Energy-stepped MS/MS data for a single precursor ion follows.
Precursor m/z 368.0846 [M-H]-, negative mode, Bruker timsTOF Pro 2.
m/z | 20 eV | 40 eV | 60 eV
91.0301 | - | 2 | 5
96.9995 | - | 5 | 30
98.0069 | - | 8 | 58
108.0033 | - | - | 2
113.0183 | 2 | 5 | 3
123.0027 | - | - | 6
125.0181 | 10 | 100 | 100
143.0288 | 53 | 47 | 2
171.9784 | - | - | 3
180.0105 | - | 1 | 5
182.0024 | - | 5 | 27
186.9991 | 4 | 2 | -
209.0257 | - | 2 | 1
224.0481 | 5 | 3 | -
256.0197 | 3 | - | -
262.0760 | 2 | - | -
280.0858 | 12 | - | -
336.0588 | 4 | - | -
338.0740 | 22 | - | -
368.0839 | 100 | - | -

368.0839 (C16H19ClN3O3S-) dominates at low energy and 125.0181 (C5H5N2S-) at high energy.
1. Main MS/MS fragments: 338.0740 C15H17ClN3O2S-; 143.0288 C5H7N2OS-; 125.0181 C5H5N2S-; 98.0069 C4H4NS-; 96.9995 C4H3NS-
2. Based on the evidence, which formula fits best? C16H20ClN3O3S
3. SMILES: C(=O)(Nc1cc(C)c(Cl)cc1OC)C(C)Sc1ncc(CO)n1C
